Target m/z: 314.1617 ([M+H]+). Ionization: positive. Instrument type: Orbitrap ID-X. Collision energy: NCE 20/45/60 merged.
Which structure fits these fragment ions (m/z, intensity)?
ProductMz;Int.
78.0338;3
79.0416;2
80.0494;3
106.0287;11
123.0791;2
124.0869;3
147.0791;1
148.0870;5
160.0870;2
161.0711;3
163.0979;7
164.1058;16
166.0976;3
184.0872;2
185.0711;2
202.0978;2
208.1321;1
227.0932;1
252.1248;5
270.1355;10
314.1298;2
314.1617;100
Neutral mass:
313.1539
Calculated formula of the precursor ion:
C16H20N5O2+
Which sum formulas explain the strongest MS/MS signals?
270.1355 C14H16N5O+, 252.1248 C14H14N5+, 164.1058 C8H12N4+, 163.0979 C8H11N4+, 161.0711 C9H9N2O+, 148.0870 C8H10N3+, 106.0287 C6H4NO+, 78.0338 C5H4N+
The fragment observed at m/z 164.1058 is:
C8H12N4+
Anyone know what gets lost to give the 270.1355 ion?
C2H4O
MolecularFormula:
C16H19N5O2
Equivalents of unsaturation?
10
Annotated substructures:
amide, aniline nitrogen, pyridine, morpholine, pyrimidine
Report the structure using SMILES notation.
Cc1nc(N2CCOCC2)nc(C)c1NC(=O)c1ccncc1
